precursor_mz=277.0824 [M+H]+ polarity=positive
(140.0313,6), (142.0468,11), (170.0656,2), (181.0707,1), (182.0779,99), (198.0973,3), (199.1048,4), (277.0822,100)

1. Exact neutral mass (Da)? 276.0744
2. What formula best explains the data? C11H14F2N2O2S
3. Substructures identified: aniline nitrogen; sulfonamide; benzene ring; pyrrolidine; aryl fluoride
4. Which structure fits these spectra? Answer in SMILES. CS(=O)(=O)NC1CCN(c2c(F)cccc2F)C1
5. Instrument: Bruker timsTOF Pro 2
6. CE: 20 eV
7. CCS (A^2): 151.9
